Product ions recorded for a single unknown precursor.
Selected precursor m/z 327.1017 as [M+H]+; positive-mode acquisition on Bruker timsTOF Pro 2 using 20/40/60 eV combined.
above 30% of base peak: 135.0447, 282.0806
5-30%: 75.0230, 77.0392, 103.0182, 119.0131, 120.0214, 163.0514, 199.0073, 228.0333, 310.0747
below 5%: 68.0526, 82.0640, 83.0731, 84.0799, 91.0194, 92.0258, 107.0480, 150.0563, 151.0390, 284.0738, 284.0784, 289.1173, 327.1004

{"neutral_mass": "326.0936", "precursor_ion": "C14H19N2O5S+", "fragments": "282.0806 C13H16NO4S+; 228.0333 C9H10NO4S+; 199.0073 C8H7O4S+; 135.0447 C8H7O2+; 103.0182 C7H3O+", "neutral_losses": "CH3NO (formamide (or NH3 + CO)) to 282.0806", "diagnostic_ions": "77.0392 = phenyl", "formula": "C14H18N2O5S", "rdbe": "7", "groups": "ester; amide; methoxy; sulfonamide; benzene ring; piperidine", "smiles": "c1cc(C(=O)OC)ccc1S(=O)(=O)N1CCCC(C(N)=O)C1"}
